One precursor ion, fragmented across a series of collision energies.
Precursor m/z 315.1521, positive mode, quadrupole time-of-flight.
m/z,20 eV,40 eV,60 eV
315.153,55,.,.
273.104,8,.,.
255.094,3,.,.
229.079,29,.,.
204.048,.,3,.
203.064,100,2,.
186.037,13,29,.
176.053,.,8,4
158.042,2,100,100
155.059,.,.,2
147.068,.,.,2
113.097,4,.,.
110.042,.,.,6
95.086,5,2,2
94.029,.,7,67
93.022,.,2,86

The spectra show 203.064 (C8H9F2N2O2+) as the strongest signal at low energy, with 158.042 (C7H6F2NO+) taking its place at high energy.
- How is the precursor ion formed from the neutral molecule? [M+H]+
- Identify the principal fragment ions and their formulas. 229.079 C10H11F2N2O2+; 203.064 C8H9F2N2O2+; 186.037 C8H6F2NO2+; 158.042 C7H6F2NO+
- Which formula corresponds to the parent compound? C15H20F2N2O3
- Structure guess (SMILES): CC1CC(NC(=O)c2cccc(OCC(F)F)n2)CC(C)O1
